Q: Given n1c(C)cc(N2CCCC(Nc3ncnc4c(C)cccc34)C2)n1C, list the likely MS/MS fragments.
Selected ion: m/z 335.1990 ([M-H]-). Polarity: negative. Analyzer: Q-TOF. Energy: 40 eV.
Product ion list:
- big peaks (above 30% of base peak): 158.0732
- mid-size peaks (5-30%): 95.0487,110.0722,131.0615,141.0457,157.0772,171.0921,212.1193,335.2013
- small peaks (below 5%): 184.0884,210.1051,224.1189
